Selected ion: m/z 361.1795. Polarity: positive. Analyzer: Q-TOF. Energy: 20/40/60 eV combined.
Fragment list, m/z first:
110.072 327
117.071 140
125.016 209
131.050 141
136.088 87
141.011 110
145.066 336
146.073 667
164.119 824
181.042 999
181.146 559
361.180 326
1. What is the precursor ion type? [M+H]+
2. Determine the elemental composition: C19H25ClN4O
3. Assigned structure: Cc1cc(N2CCC(NC3CCCOc4c(Cl)cccc43)CC2)[nH]n1
